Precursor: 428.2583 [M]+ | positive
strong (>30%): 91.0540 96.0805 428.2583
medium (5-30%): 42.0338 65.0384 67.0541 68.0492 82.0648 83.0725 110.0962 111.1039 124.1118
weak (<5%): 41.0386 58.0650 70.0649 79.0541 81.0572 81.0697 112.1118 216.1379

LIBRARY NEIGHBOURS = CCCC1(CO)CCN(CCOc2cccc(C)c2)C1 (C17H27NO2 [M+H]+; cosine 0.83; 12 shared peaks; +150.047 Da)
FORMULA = C29H34NO2+
FRAGMENTS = 124.1118 C8H14N+, 111.1039 C7H13N+, 110.0962 C7H12N+, 91.0540 C7H7+, 79.0541 C6H7+
DIAGNOSTIC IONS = 91.0540 = benzyl/tropylium
GROUPS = alcohol, quaternary ammonium, benzene ring, piperidine
NAME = Umeclidinium
SMILES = OC(c1ccccc1)(c1ccccc1)C12CC[N+](CCOCc3ccccc3)(CC1)CC2
INSTRUMENT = Orbitrap ID-X, MSn scans merged into one pseudo-MS2
COLLISION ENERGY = stepped or merged NCE 20/40/60
